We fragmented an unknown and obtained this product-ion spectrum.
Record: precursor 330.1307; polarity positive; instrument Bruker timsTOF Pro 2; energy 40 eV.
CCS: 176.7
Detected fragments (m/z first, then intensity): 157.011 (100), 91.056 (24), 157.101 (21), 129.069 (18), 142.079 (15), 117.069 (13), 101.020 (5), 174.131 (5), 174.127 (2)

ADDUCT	[M+H-H2O]+
FORMULA	C19H19F2NO3
GROUPS	amide; phenol; alcohol; benzene ring; aryl fluoride
SMILES	O=C(NCC1(O)C2C3CC4C5C3CC2C5C41)c1cc(F)c(O)c(F)c1
